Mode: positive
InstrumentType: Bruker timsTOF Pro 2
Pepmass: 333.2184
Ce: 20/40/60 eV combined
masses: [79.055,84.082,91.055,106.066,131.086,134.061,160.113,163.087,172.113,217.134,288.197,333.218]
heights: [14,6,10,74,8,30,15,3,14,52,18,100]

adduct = [M+H]+
formula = C19H28N2O3
groups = amide, tertiary amine, benzene ring, piperidine
smiles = NC(=O)C(c1ccccc1)N1CCC(OCC2CCCCO2)CC1
